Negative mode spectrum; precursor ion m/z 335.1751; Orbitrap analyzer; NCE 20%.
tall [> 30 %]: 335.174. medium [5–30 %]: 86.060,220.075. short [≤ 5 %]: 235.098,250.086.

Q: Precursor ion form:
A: [M-H]-
Q: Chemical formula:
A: C21H24N2O2
Q: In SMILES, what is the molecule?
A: COc1ccc(C(CNC(=O)C(C)C)c2c[nH]c3ccccc23)cc1
